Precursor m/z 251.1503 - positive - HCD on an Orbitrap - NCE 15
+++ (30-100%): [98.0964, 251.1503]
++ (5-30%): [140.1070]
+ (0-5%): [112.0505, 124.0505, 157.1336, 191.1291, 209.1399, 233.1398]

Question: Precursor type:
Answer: [M+H]+
Question: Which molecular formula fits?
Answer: C12H18N4O2
Question: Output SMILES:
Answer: CC(=O)N1CCC(NC(=O)c2cnc[nH]2)C(C)C1
